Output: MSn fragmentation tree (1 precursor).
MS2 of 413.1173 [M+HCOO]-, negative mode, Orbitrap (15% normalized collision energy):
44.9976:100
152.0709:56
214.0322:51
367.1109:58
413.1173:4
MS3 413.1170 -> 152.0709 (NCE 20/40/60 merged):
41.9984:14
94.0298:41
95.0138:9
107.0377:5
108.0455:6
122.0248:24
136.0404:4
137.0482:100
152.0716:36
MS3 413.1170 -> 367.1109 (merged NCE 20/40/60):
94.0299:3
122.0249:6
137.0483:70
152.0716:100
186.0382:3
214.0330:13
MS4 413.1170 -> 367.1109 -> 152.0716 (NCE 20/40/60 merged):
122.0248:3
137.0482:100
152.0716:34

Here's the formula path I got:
C21H21N2O5S- -(C13H11NO3S)-> C8H10NO2-
C21H21N2O5S- -(CH2O2)-> C20H19N2O3S- -(C12H9NOS)-> C8H10NO2-
Q: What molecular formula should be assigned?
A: C20H20N2O3S
Q: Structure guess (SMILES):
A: COc1cc(NC(=O)NCc2ccccc2-c2ccsc2)cc(OC)c1
